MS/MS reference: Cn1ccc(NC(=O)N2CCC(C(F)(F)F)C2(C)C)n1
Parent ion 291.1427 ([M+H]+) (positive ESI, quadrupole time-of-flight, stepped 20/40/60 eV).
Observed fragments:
91.055;34  96.056;50  98.072;27 [C4H8N3+]  109.045;72  111.061;85  124.051;424 [C5H6N3O+]  128.088;524 [C7H11FN+]  131.067;45 [C7H9F2+]  148.094;122 [C7H12F2N+]  152.069;83 [C6H9F3N+]  168.100;467 [C7H13F3N+]  291.144;999 [C12H18F3N4O+]
